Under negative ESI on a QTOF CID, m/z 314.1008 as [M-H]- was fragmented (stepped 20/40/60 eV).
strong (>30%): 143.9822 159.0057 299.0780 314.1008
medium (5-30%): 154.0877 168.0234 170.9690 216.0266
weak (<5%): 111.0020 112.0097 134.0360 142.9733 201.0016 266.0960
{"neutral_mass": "315.1075", "precursor_ion": "C13H20N3O2S2-", "fragments": "299.0780 C12H17N3O2S2-, 216.0266 C7H10N3OS2-, 170.9690 C5H3N2OS2-, 168.0234 C6H6N3OS-, 159.0057 C5H7N2S2-, 154.0877 C8H12NO2-, 143.9822 C4H4N2S2-, 111.0020 C4H3N2S-", "formula": "C13H21N3O2S2", "rdbe": "5", "smiles": "CSc1sc(NC(=O)CNC(=O)CC(C)(C)C)nc1C"}
